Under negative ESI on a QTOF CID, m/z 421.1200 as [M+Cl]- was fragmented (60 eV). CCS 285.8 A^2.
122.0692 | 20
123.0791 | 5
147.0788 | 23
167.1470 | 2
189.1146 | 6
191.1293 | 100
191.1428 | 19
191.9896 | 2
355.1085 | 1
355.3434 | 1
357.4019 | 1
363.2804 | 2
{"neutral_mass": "386.1510", "formula": "C20H23ClN4O2", "fragments": "191.1293 C10H15N4-, 189.1146 C10H13N4-", "rdbe": "11", "groups": "amide; benzene ring; piperidine; aryl chloride", "smiles": "O=C(Cc1cc(Cl)cc2c1OCC2)N1CCCC(c2n[nH]c(C3CC3)n2)C1"}
